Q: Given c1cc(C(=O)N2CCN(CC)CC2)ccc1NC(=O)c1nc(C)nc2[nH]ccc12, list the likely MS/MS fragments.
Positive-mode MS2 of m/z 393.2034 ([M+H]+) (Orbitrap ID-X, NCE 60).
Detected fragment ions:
105.0445,2%;120.0443,11%;121.0282,15%;132.0555,100%;146.0236,25%;279.0883,5%
